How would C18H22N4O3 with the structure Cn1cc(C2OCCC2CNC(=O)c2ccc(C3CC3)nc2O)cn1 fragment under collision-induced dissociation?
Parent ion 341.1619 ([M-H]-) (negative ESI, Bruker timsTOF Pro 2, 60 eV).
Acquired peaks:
66.035: 16; 91.055: 4; 92.014: 22; 94.030: 25; 108.045: 14; 116.049: 5; 118.030: 17; 131.037: 12; 132.045: 39; 134.061: 100; 159.056: 14
